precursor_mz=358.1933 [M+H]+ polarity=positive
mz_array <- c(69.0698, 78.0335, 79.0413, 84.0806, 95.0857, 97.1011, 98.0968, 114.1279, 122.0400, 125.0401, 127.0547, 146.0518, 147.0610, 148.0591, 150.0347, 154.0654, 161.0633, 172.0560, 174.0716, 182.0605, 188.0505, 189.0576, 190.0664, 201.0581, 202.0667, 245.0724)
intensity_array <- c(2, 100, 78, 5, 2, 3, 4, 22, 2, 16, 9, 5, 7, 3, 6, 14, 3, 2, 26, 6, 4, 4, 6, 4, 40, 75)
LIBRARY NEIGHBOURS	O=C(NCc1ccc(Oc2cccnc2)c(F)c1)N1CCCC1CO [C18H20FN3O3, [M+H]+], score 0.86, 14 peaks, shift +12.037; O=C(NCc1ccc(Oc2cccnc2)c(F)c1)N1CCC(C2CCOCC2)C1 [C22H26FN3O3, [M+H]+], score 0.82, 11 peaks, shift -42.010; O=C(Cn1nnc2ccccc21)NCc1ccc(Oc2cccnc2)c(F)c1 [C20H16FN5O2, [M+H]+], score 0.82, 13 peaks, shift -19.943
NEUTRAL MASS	357.1853
FORMULA	C20H24FN3O2
SMILES	CC1CCCN(C(=O)NCc2ccc(Oc3cccnc3)c(F)c2)CC1
INSTRUMENT	Bruker timsTOF Pro 2
COLLISION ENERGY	60 eV
CCS	193.6
